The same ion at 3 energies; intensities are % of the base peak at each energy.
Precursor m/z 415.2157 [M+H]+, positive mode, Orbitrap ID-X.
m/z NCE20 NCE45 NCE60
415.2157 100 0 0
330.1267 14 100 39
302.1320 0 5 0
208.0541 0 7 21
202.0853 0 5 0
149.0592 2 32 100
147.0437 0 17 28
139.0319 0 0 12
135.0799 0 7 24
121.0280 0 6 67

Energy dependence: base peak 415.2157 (C22H31N4O2S+) at low CE -> 149.0592 (C9H9O2+) at high CE.
Peak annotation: 330.1267 C17H20N3O2S+; 208.0541 C9H10N3OS+; 149.0592 C9H9O2+; 147.0437 C9H7O2+; 139.0319 C6H7N2S+; 121.0280 C7H5O2+. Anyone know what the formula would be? C22H30N4O2S. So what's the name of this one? 1-(4-ETHOXYBENZOYL)-4-{4-[(PIPERIDIN-1-YL)METHYL]-1,3-THIAZOL-2-YL}PIPERAZINE. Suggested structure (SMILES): CCOc1ccc(C(=O)N2CCN(c3nc(CN4CCCCC4)cs3)CC2)cc1.
